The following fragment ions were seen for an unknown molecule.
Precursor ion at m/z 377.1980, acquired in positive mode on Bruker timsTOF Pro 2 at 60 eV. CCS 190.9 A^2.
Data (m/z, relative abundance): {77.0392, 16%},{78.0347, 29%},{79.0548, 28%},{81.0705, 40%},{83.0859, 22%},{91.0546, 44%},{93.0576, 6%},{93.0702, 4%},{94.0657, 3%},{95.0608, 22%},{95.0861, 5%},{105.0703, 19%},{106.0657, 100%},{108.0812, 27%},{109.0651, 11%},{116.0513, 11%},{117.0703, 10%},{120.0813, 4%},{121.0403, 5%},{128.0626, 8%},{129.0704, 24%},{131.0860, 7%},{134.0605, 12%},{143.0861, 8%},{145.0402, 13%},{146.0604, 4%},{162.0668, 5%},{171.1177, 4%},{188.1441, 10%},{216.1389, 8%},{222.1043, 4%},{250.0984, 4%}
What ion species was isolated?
[M+H]+
Q: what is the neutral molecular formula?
C22H24N4O2
Annotated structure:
O=C(Nc1cccc(CNc2cc(=O)n3ccccc3n2)c1)C1CCCCC1
